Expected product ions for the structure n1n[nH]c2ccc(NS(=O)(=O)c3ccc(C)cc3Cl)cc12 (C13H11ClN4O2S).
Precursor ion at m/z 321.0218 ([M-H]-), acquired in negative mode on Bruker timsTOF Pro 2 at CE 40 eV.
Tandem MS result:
98.930 ... 5
125.016 ... 16
188.978 ... 100
192.067 ... 4
256.032 ... 2
256.036 ... 3
292.008 ... 8
CCS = 170.1
